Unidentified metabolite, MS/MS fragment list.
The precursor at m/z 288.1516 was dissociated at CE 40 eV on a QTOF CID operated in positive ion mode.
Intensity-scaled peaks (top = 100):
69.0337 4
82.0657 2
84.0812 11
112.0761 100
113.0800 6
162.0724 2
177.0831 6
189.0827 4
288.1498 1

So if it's [M+H]+, the molecule itself is 288.1516 - 1.0073 = 287.1443 Da.
16 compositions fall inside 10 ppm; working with C16H18FN3O (+3.2 ppm; RDBE 9).
So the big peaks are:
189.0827 C11H10FN2+, loss of C5H9NO
177.0831 C10H10FN2+, loss of C6H9NO
112.0761 C6H10NO+, loss of C10H9FN2
84.0812 C5H10N+, loss of C11H9FN2O
69.0337 C4H5O+, loss of C12H14FN3
The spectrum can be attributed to 1-{2-[(8-fluoroquinolin-4-yl)(methyl)amino]ethyl}pyrrolidin-2-one, C16H18FN3O, c1ccc2c(N(C)CCN3CCCC3=O)ccnc2c1F.
